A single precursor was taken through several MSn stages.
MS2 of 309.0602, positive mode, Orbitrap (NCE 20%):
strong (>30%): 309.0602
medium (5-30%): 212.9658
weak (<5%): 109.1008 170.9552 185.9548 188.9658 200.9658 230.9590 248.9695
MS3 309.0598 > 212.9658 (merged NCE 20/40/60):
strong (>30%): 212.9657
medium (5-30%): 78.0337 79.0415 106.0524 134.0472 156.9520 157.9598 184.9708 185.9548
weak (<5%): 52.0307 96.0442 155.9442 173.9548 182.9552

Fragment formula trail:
C14H18BrN2O+ -(C7H12)-> C7H6BrN2O+
Which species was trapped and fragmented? [M+H]+. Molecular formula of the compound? C14H17BrN2O. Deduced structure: O=C(NCCC1=CCCCC1)c1cncc(Br)c1. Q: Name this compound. 5-bromo-N-[2-(1-cyclohexen-1-yl)ethyl]nicotinamide.
